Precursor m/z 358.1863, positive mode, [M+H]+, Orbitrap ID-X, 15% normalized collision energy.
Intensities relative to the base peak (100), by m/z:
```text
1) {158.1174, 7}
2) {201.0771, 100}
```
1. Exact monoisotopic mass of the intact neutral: 357.1801
2. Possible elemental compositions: C13H24ClN9O (-0.6 ppm), C17H27NO7 (+0.8 ppm), C16H25F2N5S (-2.4 ppm), C18H23N5O3 (-3.0 ppm); 22 CHNOPSFCl formulas within 5 ppm
3. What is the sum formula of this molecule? C18H23N5O3
4. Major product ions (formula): 201.0771 C10H9N4O+; 158.1174 C8H16NO2+
5. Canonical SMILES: Cc1cc(NC(=O)N2CCOC3(CCCOC3)C2)n(-c2ccccn2)n1
